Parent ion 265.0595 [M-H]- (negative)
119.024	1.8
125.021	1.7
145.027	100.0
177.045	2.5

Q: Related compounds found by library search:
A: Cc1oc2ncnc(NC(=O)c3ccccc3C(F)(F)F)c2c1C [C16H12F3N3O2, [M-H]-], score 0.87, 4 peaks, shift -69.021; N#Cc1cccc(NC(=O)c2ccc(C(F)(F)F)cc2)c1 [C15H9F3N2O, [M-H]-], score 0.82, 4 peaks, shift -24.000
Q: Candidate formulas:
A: C13H9F3N2O (+0.3 ppm), C5H13F3N4O3S (+2.7 ppm), C9H11N6O2P (-5.0 ppm); 32 CHNOPSFCl formulas within 10 ppm
Q: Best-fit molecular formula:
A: C13H9F3N2O
Q: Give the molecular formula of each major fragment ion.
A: 145.027 C7H4F3-
Q: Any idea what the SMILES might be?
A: O=C(Nc1cccnc1)c1ccccc1C(F)(F)F
Q: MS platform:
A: Bruker timsTOF Pro 2
Q: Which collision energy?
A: 40 eV
Q: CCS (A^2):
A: 152.5
